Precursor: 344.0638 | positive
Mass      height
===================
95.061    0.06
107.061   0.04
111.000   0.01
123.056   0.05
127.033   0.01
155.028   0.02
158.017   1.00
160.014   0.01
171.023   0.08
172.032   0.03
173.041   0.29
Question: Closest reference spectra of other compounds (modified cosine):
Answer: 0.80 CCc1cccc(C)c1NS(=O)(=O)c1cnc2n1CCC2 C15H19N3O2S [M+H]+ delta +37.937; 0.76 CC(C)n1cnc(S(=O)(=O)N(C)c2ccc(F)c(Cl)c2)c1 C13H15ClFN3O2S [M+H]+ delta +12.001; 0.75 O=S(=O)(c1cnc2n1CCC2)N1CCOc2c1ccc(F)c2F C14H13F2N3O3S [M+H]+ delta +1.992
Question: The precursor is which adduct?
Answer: [M+H]+
Question: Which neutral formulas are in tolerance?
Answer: C14H12ClF6N (+0.8 ppm), C12H9ClF3N7 (+1.5 ppm), C14H15ClFN3O2S (+2.2 ppm), C12H20ClFNO3PS (-2.6 ppm), C12H23ClNO2PS2 (-9.1 ppm); 101 CHNOPSFCl formulas within 10 ppm
Question: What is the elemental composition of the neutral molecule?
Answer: C14H15ClFN3O2S
Question: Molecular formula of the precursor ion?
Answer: C14H16ClFN3O2S+
Question: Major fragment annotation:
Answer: 158.017 C7H6ClFN+
Question: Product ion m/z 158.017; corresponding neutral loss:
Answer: C7H10N2O2S
Question: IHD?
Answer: 8
Question: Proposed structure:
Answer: CCN(c1ccc(Cl)cc1F)S(=O)(=O)c1cnc2n1CCC2
Question: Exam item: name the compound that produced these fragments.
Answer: N-(4-chloro-2-fluorophenyl)-N-ethyl-5H,6H,7H-pyrrolo[1,2-a]imidazole-3-sulfonamide
Question: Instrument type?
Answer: Bruker timsTOF Pro 2
Question: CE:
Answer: 40 eV
Question: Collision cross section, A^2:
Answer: 175.4
